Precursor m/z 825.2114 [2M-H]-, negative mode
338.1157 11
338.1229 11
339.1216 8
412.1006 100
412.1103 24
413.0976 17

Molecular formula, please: C17H23N3O5S2. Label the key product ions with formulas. 412.1006 C17H22N3O5S2-. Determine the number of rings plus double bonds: 8. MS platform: Bruker timsTOF Pro 2. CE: stepped 20/40/60 eV.
